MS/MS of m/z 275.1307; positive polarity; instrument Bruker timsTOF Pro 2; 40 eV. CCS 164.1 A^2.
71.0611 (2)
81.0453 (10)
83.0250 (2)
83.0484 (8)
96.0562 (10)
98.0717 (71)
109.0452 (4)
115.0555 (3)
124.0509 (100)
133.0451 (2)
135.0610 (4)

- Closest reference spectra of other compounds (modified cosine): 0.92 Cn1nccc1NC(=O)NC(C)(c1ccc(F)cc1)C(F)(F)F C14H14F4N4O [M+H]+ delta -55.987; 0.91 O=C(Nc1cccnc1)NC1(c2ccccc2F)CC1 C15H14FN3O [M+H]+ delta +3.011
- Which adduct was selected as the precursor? [M+H]+
- Formula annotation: C14H15FN4O
- Write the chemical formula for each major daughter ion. 124.0509 C5H6N3O+; 109.0452 C7H6F+; 98.0717 C4H8N3+; 96.0562 C4H6N3+; 81.0453 C4H5N2+
- Which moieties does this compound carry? urea; benzene ring; pyrazole; aryl fluoride
- Write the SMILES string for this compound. c1cnn(C)c1NC(=O)NC1CC1c1ccc(F)cc1
